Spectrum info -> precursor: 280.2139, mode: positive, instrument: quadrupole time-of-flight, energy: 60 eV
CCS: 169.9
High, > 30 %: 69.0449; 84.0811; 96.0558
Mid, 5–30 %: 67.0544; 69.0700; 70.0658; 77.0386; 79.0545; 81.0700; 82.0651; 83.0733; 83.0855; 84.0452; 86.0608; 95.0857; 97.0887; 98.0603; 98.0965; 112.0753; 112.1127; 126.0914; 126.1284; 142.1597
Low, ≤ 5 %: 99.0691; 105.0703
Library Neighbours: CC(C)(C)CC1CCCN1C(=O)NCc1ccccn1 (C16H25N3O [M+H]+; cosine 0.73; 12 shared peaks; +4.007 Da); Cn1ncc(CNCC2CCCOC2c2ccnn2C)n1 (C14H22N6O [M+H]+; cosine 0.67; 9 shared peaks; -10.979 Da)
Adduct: [M+H]+
Formula: C14H25N5O
Groups: urea
Smiles: CC(C)C1CCCN(C(=O)NCc2ncn(C)n2)CC1
